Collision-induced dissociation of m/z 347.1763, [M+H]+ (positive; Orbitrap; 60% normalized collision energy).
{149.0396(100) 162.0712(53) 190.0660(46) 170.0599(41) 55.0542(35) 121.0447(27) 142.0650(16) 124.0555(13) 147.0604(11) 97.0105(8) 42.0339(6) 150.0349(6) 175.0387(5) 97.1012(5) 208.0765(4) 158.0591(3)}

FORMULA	C19H23FN2O3
RDBE	9
SMILES	CC1=C(C(=O)OCC2CCCCC2)C(c2ccccc2F)NC(=O)N1
